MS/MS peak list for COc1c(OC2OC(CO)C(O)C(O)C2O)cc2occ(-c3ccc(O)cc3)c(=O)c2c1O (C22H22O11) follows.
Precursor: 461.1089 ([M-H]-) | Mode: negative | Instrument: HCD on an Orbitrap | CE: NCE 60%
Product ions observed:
- high: 284.033 [C15H8O6-] 283.025 [C15H7O6-] 255.030 [C14H7O5-]
- mid: 240.042 [C14H8O4-]
